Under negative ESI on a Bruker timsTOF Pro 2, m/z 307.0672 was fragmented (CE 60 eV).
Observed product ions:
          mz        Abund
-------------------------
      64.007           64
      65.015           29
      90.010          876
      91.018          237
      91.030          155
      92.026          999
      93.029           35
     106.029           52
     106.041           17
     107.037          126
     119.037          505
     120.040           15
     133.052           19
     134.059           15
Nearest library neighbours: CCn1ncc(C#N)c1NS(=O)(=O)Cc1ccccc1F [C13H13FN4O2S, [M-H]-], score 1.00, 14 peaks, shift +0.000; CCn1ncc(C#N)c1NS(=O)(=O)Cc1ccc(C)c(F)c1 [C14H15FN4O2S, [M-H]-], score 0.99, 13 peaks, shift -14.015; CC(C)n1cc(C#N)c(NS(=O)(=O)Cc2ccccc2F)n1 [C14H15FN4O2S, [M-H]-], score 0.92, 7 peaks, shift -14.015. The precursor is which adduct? [M-H]-. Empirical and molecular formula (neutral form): C13H13FN4O2S. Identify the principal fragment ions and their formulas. 119.037 C5H3N4-; 91.030 C5H3N2-; 90.010 C4N3-. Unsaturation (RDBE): 9. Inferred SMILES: c1(C#N)cnn(CC)c1NS(=O)(=O)Cc1cccc(F)c1.
